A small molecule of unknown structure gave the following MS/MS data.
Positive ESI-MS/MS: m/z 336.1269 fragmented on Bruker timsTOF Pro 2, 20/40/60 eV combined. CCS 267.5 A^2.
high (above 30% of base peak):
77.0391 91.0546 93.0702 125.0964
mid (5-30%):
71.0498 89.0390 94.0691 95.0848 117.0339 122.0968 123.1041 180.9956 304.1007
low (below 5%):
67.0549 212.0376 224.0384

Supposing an [M+H]+ ion, M works out to 336.1269 - 1.0073 = 335.1196 Da.
Of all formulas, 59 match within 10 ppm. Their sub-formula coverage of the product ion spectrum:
C17H21NO4S +1.5 ppm, 90%
C11H22N5O3PS +4.6 ppm, 87%
C15H18FN5OS -5.9 ppm, 87%
C10H18FN7O3S +6.1 ppm, 90%
Coverage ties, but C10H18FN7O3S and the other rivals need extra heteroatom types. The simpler C17H21NO4S is right (+1.5 ppm; RDBE 8).
Given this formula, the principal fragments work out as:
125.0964 C8H13O+, loss of C9H9NO3S
95.0848 C7H11+, loss of C10H11NO4S
93.0702 C7H9+, loss of C10H13NO4S
91.0546 C7H7+, loss of C10H15NO4S
77.0391 C6H5+, loss of C11H17NO4S; phenyl
Fragments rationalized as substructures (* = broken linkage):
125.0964 *C1CC(OC)C12CCC2
95.0848 *C1CC(*)C12CCC2
93.0702 *C1CC(*)C12CCC2
91.0546 *C1CC(*)C12CCC2
Hence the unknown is COC1CC(N(C)S(=O)(=O)c2cccc3ccoc23)C12CCC2, corresponding to C17H21NO4S.
